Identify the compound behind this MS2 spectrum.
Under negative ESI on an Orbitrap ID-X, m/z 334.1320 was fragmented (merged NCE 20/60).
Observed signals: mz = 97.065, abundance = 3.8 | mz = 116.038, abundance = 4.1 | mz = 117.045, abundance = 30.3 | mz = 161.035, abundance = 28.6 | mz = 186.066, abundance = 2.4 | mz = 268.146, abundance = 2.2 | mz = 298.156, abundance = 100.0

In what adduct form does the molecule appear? [M+Cl]-
Candidate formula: C17H21N3O2
2D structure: O=C(c1cccc2[nH]cnc12)N1CCOCC2(CCCC2)C1
